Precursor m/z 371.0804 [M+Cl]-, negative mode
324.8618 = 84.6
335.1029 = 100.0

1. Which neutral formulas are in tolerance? C19H16N2O4 (0.0 ppm), C7H16F4N8OS (+1.8 ppm), C8H19ClF2N6O4 (-4.3 ppm), C7H19F3N8S2 (-4.8 ppm); 39 CHNOPSFCl formulas within 5 ppm
2. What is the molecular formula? C19H16N2O4
3. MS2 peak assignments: 335.1029 C19H15N2O4-
4. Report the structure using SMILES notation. Cn1cc(C(=O)Nc2ccc3c(c2)OCCO3)c2ccccc2c1=O
5. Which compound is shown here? CeMMEC1
6. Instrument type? Orbitrap ID-X
7. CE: merged NCE 15/20/60
